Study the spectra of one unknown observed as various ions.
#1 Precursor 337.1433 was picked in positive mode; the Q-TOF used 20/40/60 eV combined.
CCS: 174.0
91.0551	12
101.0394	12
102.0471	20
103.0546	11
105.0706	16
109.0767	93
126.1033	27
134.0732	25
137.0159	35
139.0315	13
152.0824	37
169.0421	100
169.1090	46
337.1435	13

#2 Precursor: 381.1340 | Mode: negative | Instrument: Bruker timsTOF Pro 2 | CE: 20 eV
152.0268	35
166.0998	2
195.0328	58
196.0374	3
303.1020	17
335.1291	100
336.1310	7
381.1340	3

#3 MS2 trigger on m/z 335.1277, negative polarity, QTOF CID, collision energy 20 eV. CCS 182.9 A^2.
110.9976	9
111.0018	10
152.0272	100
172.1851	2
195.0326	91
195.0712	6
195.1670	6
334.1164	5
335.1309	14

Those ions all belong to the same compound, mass 336.1360 from 337.1433 as [M+H]+, 336.1358 from 381.1340 as [M+HCOO]-, 336.1350 from 335.1277 as [M-H]-.
- Identify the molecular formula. C16H21ClN4O2
- Label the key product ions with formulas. from the [M+H]+ precursor, 169.1090 C7H13N4O+, 169.0421 C9H10ClO+, 152.0824 C7H10N3O+, 137.0159 C8H6Cl+, 109.0767 C6H9N2+
- Canonical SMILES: COCC(NC(=O)NCCc1ccnn1C)c1ccc(Cl)cc1
